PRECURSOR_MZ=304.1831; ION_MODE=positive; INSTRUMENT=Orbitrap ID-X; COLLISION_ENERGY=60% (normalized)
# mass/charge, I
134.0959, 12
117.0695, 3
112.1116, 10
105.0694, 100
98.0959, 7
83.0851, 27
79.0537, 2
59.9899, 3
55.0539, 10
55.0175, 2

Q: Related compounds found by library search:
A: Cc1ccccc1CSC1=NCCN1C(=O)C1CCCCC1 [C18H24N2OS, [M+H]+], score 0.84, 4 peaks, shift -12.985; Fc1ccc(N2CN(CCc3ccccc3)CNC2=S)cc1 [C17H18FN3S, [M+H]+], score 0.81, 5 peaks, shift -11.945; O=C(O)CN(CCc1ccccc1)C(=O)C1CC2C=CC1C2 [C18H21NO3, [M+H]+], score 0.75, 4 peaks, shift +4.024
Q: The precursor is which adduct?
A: [M+H]+
Q: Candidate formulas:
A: C15H27FNO2P (-1.7 ppm), C7H23F2N9S (-2.3 ppm), C9H21N9O3 (-3.0 ppm), C17H25N3S (-3.6 ppm), C17H22FN3O (+3.7 ppm); 10 CHNOPSFCl formulas within 5 ppm
Q: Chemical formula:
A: C17H25N3S
Q: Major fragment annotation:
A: 134.0959 C9H12N+; 112.1116 C7H14N+; 105.0694 C8H9+; 83.0851 C6H11+; 55.0539 C4H7+
Q: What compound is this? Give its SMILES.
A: S=C1NCN(CCc2ccccc2)CN1C1CCCCC1
